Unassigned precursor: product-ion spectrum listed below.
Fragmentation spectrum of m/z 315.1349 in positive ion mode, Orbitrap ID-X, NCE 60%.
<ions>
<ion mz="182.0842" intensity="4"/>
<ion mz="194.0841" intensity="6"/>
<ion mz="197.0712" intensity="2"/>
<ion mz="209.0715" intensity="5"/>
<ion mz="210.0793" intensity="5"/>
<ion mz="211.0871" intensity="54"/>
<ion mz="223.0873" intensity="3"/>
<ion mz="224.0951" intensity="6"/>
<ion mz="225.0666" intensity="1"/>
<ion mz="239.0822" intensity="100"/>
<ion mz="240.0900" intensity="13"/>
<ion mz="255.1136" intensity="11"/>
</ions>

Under [M+H]+, neutral M equals 315.1349 - 1.0073 = 314.1276 Da.
Mass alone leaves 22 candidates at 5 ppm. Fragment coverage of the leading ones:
C9H20ClFN6O3 +2.2 ppm, 57%
C8H20FN6O4P +2.7 ppm, 92%
C17H18N2O4 +3.1 ppm, 100%
C8H23N6O3PS -4.4 ppm, 31%
C15H15FN6O -4.8 ppm, 40%
The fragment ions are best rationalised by C17H18N2O4 (delta +3.1 ppm, RDBE 10).
Product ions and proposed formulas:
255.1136 C15H15N2O2+, loss of C2H4O2
240.0900 C14H12N2O2+, loss of C3H7O2
239.0822 C14H11N2O2+, loss of C3H8O2
224.0951 C14H12N2O+, loss of C3H7O3
211.0871 C13H11N2O+, loss of C4H8O3
210.0793 C13H10N2O+, loss of C4H9O3
209.0715 C13H9N2O+, loss of C4H10O3
194.0841 C13H10N2+, loss of C4H9O4
182.0842 C12H10N2+, loss of C5H9O4
Product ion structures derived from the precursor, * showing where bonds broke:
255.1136 *c1ncc2[nH]c3cc(OC)c(OC)cc3c2c1CC
Pretty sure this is DMCM, C17H18N2O4, SMILES CCc1c(C(=O)OC)ncc2[nH]c3cc(OC)c(OC)cc3c12.
